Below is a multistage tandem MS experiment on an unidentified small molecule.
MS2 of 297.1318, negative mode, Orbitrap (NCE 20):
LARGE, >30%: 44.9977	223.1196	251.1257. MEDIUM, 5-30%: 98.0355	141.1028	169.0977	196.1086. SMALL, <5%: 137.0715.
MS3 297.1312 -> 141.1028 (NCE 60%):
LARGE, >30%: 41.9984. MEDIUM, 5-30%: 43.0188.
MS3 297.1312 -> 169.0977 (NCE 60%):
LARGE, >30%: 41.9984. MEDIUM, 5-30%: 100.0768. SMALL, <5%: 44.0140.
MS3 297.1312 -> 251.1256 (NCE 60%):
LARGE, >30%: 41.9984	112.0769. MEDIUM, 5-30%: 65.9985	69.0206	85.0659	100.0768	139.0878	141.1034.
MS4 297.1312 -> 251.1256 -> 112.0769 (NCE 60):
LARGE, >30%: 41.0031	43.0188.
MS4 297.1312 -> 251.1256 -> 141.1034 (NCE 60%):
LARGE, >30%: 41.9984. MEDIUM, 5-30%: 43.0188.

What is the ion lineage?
C11H17N6O4- -(C4H4N4O3)-> C7H13N2O-
C11H17N6O4- -(C3H4N4O2)-> C8H13N2O2-
C11H17N6O4- -(CH2O2)-> C10H15N6O2- -(C4H5N5O)-> C6H10NO-
C11H17N6O4- -(CH2O2)-> C10H15N6O2- -(C3H2N4O)-> C7H13N2O-
Q: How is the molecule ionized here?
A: [M+HCOO]-
Q: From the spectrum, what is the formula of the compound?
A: C10H16N6O2
Q: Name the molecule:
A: 3-(propan-2-yl)-4-[2-(1H-1,2,3,4-tetrazol-1-yl)acetyl]piperazin-2-one
Q: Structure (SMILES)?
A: CC(C)C1C(=O)NCCN1C(=O)Cn1cnnn1
